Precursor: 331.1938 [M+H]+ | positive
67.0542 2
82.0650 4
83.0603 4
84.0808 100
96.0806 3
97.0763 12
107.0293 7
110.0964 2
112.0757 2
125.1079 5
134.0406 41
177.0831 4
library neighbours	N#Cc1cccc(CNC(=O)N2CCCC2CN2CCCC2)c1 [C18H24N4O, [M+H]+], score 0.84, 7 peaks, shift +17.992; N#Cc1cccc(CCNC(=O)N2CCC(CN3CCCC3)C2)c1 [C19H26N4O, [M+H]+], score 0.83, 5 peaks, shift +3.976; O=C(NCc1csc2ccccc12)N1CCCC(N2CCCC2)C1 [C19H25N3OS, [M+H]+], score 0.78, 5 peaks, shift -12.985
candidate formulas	C18H23FN4O (+2.8 ppm), C18H31FS2 (+4.2 ppm), C11H20F2N10 (+7.5 ppm); 28 CHNOPSFCl formulas within 10 ppm
formula	C18H23FN4O
smiles	N#Cc1ccc(CN2CCN(C3CCCCNC3=O)CC2)cc1F
instrument	Bruker timsTOF Pro 2
collision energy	60 eV
ccs	185.6
